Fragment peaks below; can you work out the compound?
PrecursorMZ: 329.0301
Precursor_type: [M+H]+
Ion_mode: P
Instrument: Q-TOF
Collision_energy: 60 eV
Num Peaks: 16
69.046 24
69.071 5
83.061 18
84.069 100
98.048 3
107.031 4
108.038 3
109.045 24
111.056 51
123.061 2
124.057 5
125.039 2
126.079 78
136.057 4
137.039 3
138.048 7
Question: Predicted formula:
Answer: C13H14BrFN2O2
Question: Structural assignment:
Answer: Cc1cc(F)cc(Br)c1OCc1nnc(C(C)C)o1
